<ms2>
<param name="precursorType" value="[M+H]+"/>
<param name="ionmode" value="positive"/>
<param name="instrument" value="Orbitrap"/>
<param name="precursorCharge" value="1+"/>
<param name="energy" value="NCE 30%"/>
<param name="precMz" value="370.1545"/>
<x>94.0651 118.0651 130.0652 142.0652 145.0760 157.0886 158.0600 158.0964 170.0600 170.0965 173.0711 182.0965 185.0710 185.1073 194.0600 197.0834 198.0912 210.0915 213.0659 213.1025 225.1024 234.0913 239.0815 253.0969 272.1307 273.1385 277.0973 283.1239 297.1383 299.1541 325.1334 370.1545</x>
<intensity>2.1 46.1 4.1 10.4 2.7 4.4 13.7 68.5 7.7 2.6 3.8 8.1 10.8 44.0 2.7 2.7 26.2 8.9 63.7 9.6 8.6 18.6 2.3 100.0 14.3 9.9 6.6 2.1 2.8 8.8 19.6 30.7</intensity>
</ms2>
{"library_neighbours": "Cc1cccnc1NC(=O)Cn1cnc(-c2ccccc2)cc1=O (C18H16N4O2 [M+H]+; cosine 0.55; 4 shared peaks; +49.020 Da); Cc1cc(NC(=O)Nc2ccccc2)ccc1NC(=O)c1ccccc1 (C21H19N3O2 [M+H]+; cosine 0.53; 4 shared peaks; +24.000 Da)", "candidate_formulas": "C15H29ClNO5P (+0.1 ppm), C15H23N5O4S (+0.4 ppm), C23H19N3O2 (-1.4 ppm), C12H24FN5O5S (-2.7 ppm), C10H24ClN9O2S (+2.7 ppm); 38 CHNOPSFCl formulas within 5 ppm", "formula": "C23H19N3O2", "fragments": "253.0969 C15H13N2O2+, 213.0659 C12H9N2O2+, 158.0964 C11H12N+"}
